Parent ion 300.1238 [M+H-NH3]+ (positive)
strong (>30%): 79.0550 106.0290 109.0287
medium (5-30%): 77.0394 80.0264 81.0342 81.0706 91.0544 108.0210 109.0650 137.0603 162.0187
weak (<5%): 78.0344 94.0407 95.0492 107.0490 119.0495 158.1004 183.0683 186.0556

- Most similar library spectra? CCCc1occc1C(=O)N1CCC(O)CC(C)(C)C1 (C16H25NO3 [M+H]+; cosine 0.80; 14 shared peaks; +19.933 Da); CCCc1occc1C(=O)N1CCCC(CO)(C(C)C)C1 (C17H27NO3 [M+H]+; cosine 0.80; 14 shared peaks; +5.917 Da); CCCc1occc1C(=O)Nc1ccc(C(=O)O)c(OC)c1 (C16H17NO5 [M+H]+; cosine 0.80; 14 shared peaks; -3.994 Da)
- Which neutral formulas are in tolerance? C9H22ClFN6O3 (+1.5 ppm), C17H20N2O4 (+2.4 ppm), C15H22F2N2OS (+3.1 ppm), C9H25ClN6O2S (-5.5 ppm), C7H22Cl2N10 (+7.8 ppm); 46 CHNOPSFCl formulas within 10 ppm
- What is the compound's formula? C17H20N2O4
- Which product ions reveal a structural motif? 77.0394 = phenyl
- Annotated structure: CCCc1occc1C(=O)Nc1ccc(OCC)cc1C(N)=O
- Name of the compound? N-(2-carbamoyl-4-ethoxyphenyl)-2-propylfuran-3-carboxamide
- MS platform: Bruker timsTOF Pro 2
- Energy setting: 60 eV
- Collision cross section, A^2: 178.3
